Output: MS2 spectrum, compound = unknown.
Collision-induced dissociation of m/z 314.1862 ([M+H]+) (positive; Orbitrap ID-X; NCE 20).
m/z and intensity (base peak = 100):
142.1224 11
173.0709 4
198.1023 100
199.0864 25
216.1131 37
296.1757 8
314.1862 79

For [M+H]+ the neutral molecule weighs 314.1862 - 1.0073 = 313.1789.
Accurate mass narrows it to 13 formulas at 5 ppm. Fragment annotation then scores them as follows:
C18H23N3O2 -0.3 ppm, 100%
C9H25FN7O2P -0.7 ppm, 100%
C8H21F2N9O2 +0.9 ppm, 100%
C10H27N5O4S +1.8 ppm, 65%
C11H20FN9O +4.6 ppm, 93%
Parsimony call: C18H23N3O2 (-0.3 ppm, RDBE 9) beats C8H21F2N9O2, which covers the fragments equally but needs more heteroatom kinds.
How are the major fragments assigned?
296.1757 C18H22N3O+, loss of water (H2O)
216.1131 C12H14N3O+, loss of C6H10O
199.0864 C12H11N2O+, loss of C6H13NO
198.1023 C12H12N3+, loss of C6H12O2
173.0709 C10H9N2O+, loss of C8H15NO
142.1224 C8H16NO+, loss of C10H8N2O
Which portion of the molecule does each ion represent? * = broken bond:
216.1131 *NCCNC(=O)c1ccc2ccccc2n1
199.0864 *CCNC(=O)c1ccc2ccccc2n1
173.0709 *NC(=O)c1ccc2ccccc2n1
142.1224 *CCNC(=O)CCC(C)C
These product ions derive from CC(C)CCC(=O)NCCNC(=O)c1ccc2ccccc2n1, molecular formula C18H23N3O2.
